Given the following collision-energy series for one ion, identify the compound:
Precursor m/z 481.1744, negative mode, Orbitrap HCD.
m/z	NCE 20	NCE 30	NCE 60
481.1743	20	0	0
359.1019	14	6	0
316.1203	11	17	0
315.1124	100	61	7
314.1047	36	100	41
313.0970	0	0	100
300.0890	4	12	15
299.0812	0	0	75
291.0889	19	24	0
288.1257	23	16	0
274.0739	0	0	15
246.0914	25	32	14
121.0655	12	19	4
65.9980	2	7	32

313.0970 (C20H13N2O2-) becomes the base peak at high energy, while 315.1124 (C20H15N2O2-) holds that role at low energy.
Q: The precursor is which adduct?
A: [M-H]-
Q: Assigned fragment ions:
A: 359.1019 C21H15N2O4-; 315.1124 C20H15N2O2-; 313.0970 C20H13N2O2-; 299.0812 C19H11N2O2-; 291.0889 C18H13NO3-; 246.0914 C17H12NO-; 121.0655 C8H9O-; 65.9980 C3NO-
Q: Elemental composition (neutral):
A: C29H26N2O5
Q: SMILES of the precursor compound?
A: Cc1noc(-c2ccc(-c3ccc(C4(C(=O)O)CC4)cc3)cc2)c1NC(=O)OC(C)c1ccccc1
